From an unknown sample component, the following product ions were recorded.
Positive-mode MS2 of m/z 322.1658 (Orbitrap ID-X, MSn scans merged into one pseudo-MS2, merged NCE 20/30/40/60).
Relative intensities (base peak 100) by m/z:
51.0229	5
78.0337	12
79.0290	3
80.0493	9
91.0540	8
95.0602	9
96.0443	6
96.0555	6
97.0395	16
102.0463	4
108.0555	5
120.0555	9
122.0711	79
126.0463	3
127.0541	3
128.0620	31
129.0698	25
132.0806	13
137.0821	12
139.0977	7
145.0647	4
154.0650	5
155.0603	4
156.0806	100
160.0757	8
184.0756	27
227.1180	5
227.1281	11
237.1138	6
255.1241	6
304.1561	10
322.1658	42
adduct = [M+H]+
neutral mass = 321.1590
formula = C18H19N5O
rdbe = 12
smiles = O=C(NCCNc1ncccn1)C(c1ccccc1)n1cccc1
